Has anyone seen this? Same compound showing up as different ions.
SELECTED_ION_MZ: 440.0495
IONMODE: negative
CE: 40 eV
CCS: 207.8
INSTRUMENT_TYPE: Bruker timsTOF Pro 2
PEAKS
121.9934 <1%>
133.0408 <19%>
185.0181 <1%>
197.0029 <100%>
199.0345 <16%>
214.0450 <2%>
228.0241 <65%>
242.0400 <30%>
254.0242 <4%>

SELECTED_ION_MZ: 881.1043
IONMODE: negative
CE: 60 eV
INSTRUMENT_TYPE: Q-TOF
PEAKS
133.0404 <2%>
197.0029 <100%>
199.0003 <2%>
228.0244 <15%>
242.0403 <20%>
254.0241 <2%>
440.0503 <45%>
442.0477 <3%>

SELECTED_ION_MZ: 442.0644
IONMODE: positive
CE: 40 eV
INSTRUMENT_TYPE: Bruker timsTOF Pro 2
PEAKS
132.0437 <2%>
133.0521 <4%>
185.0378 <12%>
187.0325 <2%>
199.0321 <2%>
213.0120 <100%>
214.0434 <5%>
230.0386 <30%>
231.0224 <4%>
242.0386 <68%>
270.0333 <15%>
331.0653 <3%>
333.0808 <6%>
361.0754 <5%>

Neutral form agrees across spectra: 441.0568 from 440.0495 as [M-H]-, 441.0558 from 881.1043 as [2M-H]-, 441.0571 from 442.0644 as [M+H]+.
FORMULA: C19H15N5O4S2
FRAGMENTS: from the [M-H]- precursor, 242.0400 C12H8N3OS-; 228.0241 C11H6N3OS-; 197.0029 C7H5N2O3S-
SMILES: c12ncn(CC(=O)Nc3cccc(S(N)(=O)=O)c3)c(=O)c1snc2-c1ccccc1
NAME: 2-{7-oxo-3-phenyl-6H,7H-[1,2]thiazolo[4,5-d]pyrimidin-6-yl}-N-(3-sulfamoylphenyl)acetamide
